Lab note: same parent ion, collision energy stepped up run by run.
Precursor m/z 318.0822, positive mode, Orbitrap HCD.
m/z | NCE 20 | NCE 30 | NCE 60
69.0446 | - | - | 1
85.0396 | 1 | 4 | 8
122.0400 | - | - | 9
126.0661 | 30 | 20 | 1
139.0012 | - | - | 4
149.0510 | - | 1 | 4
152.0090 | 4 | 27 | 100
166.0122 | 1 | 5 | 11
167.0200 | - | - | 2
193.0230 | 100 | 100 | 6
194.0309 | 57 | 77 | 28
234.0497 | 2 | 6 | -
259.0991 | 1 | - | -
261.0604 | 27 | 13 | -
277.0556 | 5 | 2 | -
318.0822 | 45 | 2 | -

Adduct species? [M+H]+. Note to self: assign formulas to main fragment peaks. 194.0309 C9H7FN2S+; 193.0230 C9H6FN2S+; 126.0661 C5H8N3O+. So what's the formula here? C14H12FN5OS. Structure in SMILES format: CC(=NNc1nc(-c2ccc(F)cc2)cs1)c1nonc1C.
